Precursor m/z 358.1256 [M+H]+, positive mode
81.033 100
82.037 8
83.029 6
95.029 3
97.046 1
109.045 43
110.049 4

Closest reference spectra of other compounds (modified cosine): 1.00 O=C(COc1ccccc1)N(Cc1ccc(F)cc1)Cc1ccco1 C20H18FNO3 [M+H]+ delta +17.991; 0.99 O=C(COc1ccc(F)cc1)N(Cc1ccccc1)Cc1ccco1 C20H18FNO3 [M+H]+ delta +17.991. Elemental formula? C20H17F2NO3. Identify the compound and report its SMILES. O=C(COc1ccc(F)cc1)N(Cc1ccc(F)cc1)Cc1ccco1. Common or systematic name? 2-(4-fluorophenoxy)-N-[(4-fluorophenyl)methyl]-N-[(furan-2-yl)methyl]acetamide. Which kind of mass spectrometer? Bruker timsTOF Pro 2. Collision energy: 60 eV. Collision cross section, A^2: 183.6.
